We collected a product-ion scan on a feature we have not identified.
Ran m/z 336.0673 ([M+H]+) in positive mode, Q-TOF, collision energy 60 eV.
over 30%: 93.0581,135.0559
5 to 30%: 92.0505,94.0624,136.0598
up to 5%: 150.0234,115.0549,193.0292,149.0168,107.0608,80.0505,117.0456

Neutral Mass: 335.0592
Precursor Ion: C16H16Cl2N3O+
Fragments: 150.0234 C9H7Cl+; 135.0559 C7H7N2O+; 115.0549 C9H7+; 93.0581 C6H7N+; 92.0505 C6H6N+
Formula: C16H15Cl2N3O
Rdbe: 10
Groups: urea; benzene ring; pyridine; aryl chloride
Smiles: O=C(NCc1cccnc1)N1CCc2c(Cl)cc(Cl)cc2C1
